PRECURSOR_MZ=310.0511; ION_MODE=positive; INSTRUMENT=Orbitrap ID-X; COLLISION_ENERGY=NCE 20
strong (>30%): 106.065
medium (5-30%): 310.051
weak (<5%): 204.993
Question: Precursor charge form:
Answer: [M+H]+
Question: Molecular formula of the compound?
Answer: C14H13Cl2N3O
Question: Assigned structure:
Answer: O=C(NCCc1ccncc1)Nc1ccc(Cl)c(Cl)c1
